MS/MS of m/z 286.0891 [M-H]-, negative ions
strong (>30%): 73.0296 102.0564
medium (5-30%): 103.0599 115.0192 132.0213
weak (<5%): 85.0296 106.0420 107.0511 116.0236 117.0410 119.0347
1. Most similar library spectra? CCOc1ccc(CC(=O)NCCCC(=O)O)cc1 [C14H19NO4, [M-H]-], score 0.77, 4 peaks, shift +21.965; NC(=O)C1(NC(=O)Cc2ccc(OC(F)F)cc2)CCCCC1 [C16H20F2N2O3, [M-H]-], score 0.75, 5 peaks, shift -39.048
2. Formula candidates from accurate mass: C9H14FN7OS (-0.3 ppm), C13H15F2NO4 (-1.9 ppm), C8H21N3O4S2 (-3.4 ppm); 35 CHNOPSFCl formulas within 10 ppm
3. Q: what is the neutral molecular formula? C13H15F2NO4
4. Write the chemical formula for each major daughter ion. 115.0192 C8H3O-; 102.0564 C4H8NO2-; 73.0296 C3H5O2-
5. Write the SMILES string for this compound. C(=O)(Cc1ccc(OC(F)F)cc1)NCC(C)C(=O)O
6. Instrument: Bruker timsTOF Pro 2
7. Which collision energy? 60 eV
8. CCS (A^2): 158.7
